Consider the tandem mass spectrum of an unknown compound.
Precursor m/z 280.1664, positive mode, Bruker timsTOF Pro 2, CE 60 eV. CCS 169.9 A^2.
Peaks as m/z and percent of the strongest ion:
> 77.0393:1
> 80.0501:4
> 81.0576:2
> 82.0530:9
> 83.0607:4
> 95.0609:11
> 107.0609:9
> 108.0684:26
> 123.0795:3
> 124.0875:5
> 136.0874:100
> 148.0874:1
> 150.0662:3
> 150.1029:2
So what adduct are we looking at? [M+H]+. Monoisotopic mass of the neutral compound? 279.1583. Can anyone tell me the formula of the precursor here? C14H22N3O3+. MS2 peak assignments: 136.0874 C7H10N3+, 124.0875 C6H10N3+, 108.0684 C6H8N2+, 107.0609 C6H7N2+, 95.0609 C5H7N2+, 80.0501 C5H6N+. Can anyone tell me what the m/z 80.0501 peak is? C5H6N+. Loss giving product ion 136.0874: C7H12O3. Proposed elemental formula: C14H21N3O3. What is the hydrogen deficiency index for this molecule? 6. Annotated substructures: carboxylic acid; aniline nitrogen; pyrimidine. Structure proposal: Cc1cc(NCC(C(=O)O)C2CCOCC2)nc(C)n1.
